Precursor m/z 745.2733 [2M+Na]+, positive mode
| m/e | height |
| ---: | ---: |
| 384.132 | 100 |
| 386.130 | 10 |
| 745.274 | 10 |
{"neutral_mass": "361.1418", "formula": "C16H20ClN7O", "instrument": "Bruker timsTOF Pro 2", "collision_energy": "20/40/60 eV combined", "ccs": "251.0"}
